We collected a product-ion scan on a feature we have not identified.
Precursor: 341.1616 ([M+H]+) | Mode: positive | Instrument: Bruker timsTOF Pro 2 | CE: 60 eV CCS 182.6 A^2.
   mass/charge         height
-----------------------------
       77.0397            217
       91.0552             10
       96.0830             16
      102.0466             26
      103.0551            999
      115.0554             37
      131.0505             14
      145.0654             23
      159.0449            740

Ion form [M+H]+; neutral M computed as 341.1616 - 1.0073 = 340.1543.
Of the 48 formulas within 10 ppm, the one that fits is C18H20N4O3 (+2.3 ppm, RDBE 11).
Identify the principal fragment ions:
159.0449 C10H7O2+, loss of C8H14N4O
115.0554 C9H7+, loss of C9H14N4O3
103.0551 C8H7+, loss of C10H14N4O3
77.0397 C6H5+, loss of C12H16N4O3; phenyl
Suggested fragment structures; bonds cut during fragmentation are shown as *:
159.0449 *C(=O)c1cc2cc(C)ccc2o1
We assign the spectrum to 1-(5-methyl-1-benzofuran-2-carbonyl)-3-[(1H-1,2,3-triazol-1-yl)methyl]piperidin-3-ol, formula C18H20N4O3, SMILES Cc1ccc2oc(C(=O)N3CCCC(O)(Cn4ccnn4)C3)cc2c1.
